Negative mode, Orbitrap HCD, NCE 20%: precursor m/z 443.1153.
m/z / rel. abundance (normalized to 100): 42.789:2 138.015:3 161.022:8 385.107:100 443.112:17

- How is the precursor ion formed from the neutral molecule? [M-H]-
- Formulas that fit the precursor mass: C11H22ClFN10O4S (+1.6 ppm), C21H23F3O5S (+1.7 ppm), C22H17ClN8O (+2.7 ppm), C15H26Cl2F4N2O4 (+4.5 ppm); 149 CHNOPSFCl formulas within 5 ppm
- Candidate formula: C21H23F3O5S
- Main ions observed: 161.022 C7H4F3O-
- Which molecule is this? Seladelpar
- What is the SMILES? CCOC(COc1ccc(C(F)(F)F)cc1)CSc1ccc(OCC(=O)O)c(C)c1
